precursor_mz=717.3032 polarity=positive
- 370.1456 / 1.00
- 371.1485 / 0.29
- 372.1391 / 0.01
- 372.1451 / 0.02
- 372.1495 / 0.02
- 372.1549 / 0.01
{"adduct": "[2M+Na]+", "formula": "C19H25NO3S", "precursor_ion": "C38H50N2NaO6S2+", "fragments": "370.1456 C19H25NNaO3S+", "instrument": "Bruker timsTOF Pro 2", "collision_energy": "20 eV", "ccs": "259.7"}
